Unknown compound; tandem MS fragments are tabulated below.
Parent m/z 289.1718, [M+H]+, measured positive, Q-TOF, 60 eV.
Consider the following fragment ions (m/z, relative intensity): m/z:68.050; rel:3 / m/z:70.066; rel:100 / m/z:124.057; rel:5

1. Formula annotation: C17H21FN2O
2. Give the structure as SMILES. C1CCC(C(=O)N2CC3(CCCC3)c3c(F)cccc32)N1
